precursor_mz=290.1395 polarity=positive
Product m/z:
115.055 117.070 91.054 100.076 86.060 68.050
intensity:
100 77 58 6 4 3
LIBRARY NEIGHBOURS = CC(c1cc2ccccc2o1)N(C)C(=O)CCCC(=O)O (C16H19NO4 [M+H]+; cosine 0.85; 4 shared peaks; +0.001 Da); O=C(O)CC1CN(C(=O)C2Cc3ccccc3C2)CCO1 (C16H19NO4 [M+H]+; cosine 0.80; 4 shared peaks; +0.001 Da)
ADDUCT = [M+H]+
NEUTRAL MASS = 289.1314
CANDIDATE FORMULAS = C16H19NO4 (+2.8 ppm), C6H18ClF2N9 (-6.8 ppm), C11H17F2N5O2 (-9.7 ppm); 23 CHNOPSFCl formulas within 10 ppm
FORMULA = C16H19NO4
FRAGMENTS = 117.070 C9H9+; 115.055 C9H7+; 100.076 C5H10NO+; 91.054 C7H7+; 86.060 C4H8NO+
GROUPS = carboxylic acid, amide, methoxy, benzene ring, pyrrolidine
NAME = 1-(2,3-dihydro-1H-indene-2-carbonyl)-3-methoxypyrrolidine-3-carboxylic acid
SMILES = COC1(C(=O)O)CCN(C(=O)C2Cc3ccccc3C2)C1
INSTRUMENT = Bruker timsTOF Pro 2
COLLISION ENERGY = 60 eV
CCS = 167.0
